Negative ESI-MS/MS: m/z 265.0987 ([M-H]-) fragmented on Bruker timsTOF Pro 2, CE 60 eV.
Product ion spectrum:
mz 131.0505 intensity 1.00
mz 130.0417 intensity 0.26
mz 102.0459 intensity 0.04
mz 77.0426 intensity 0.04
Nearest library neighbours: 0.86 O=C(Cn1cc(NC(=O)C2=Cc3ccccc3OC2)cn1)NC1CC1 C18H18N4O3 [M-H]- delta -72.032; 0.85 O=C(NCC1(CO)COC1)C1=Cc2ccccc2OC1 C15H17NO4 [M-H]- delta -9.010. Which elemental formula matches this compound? C16H14N2O2. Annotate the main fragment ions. 131.0505 C9H7O-; 130.0417 C9H6O-; 102.0459 C8H6-. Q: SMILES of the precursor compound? O=C(NCCc1cc2ccccc2o1)c1ccncc1.
